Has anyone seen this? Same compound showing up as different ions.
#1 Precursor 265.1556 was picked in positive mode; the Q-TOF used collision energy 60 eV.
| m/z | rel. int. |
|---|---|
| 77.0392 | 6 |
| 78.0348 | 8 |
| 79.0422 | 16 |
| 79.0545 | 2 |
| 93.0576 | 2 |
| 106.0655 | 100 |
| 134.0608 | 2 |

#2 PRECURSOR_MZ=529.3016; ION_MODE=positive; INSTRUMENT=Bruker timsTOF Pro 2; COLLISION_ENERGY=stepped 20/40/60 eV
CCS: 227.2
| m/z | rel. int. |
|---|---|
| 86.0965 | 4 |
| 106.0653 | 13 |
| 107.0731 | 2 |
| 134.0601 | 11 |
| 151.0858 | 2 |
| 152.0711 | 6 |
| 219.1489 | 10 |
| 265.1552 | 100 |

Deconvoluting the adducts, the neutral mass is 264.1483 from 265.1556 as [M+H]+, 264.1472 from 529.3016 as [2M+H]+.
- What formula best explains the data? C14H20N2O3
- Peak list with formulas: from the [2M+H]+ precursor, 265.1552 C14H21N2O3+; 219.1489 C13H19N2O+; 152.0711 C8H10NO2+; 134.0601 C8H8NO+; 106.0653 C7H8N+
- Compound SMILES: C(=O)(NC(C(=O)O)C(C)CC)C(C)c1cccnc1
